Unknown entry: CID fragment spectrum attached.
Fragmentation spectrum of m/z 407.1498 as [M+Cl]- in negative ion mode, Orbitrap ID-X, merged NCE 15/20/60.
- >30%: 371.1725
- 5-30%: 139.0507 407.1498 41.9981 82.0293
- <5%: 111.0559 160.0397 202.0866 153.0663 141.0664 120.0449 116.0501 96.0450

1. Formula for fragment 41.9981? CNO-
2. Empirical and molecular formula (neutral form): C19H24N4O4
3. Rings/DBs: 10
4. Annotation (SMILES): CC(C)C(NC(=O)c1ccccc1)C(=O)NCc1cc(=O)n(C)c(=O)n1C
